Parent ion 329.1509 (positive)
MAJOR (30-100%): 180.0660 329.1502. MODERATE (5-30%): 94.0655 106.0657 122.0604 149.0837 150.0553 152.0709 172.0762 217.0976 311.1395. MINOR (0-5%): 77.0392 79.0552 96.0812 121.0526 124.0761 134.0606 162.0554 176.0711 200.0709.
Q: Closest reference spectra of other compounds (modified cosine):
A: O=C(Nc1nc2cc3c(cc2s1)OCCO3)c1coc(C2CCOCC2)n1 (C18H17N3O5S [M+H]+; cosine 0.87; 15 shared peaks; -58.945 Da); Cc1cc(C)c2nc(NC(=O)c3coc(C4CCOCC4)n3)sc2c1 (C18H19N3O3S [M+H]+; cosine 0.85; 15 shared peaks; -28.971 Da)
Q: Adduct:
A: [M+H]+
Q: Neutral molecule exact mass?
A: 328.1423
Q: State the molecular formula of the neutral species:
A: C18H20N2O4
Q: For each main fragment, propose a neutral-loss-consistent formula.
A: 311.1395 C18H19N2O3+; 180.0660 C9H10NO3+; 152.0709 C8H10NO2+; 150.0553 C8H8NO2+; 149.0837 C9H11NO+; 122.0604 C7H8NO+; 106.0657 C7H8N+; 94.0655 C6H8N+
Q: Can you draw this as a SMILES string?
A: O=C(Nc1ccc2c(c1)CCCO2)c1coc(C2CCOCC2)n1
Q: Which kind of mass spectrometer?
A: Bruker timsTOF Pro 2
Q: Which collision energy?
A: stepped 20/40/60 eV
Q: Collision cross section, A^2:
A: 185.1
